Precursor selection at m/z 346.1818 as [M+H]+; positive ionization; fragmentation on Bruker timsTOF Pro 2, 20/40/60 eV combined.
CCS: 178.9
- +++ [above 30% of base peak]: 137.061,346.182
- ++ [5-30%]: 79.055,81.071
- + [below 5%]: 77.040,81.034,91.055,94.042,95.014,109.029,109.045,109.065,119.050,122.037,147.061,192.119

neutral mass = 345.1740
precursor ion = C20H25FNO3+
diagnostic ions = 109.045 = fluorobenzyl
formula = C20H24FNO3
smiles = CC(C)c1occc1C(=O)N1CCC(CO)(Cc2ccc(F)cc2)C1
